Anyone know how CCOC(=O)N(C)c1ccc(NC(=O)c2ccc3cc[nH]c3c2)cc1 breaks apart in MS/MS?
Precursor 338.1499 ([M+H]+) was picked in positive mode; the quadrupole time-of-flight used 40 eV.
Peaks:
91.0546 2 C7H7+
116.0500 23 C8H6N+
118.0657 20 C8H8N+
121.0764 7 C7H9N2+
144.0451 100 C9H6NO+
165.0663 4 C8H9N2O2+
